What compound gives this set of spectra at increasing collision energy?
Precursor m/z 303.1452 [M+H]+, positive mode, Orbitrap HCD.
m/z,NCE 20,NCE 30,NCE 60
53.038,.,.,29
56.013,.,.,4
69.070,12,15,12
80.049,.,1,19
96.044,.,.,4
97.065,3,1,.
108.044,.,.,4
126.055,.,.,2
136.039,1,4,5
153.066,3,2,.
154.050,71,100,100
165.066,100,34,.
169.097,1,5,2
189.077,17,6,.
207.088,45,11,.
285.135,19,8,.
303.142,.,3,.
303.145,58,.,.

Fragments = 285.135 C15H17N4O2+, 207.088 C9H11N4O2+, 189.077 C9H9N4O+, 165.066 C8H9N2O2+, 80.049 C5H6N+, 69.070 C5H9+, 53.038 C4H5+
Formula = C15H18N4O3
Class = Organic acids and derivatives > Carboxylic acids and derivatives > Carboxylic acid derivatives
Smiles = O=C(NCc1noc(C2CCCC2)n1)c1coc(C2CC2)n1
